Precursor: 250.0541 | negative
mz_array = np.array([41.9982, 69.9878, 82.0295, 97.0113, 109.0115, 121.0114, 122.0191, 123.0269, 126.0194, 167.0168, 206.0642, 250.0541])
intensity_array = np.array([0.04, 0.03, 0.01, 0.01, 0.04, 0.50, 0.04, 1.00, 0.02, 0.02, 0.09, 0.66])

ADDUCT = [M-H]-
FORMULA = C12H13NO3S
PRECURSOR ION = C12H12NO3S-
DIAGNOSTIC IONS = 41.9982 = cyanate
GROUPS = carboxylic acid, amide, thiophene
SMILES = OC(=O)C1(NC(=O)c2cc3c(s2)CCC3)CC1
INSTRUMENT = Orbitrap ID-X
COLLISION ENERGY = NCE 20/30/60 merged
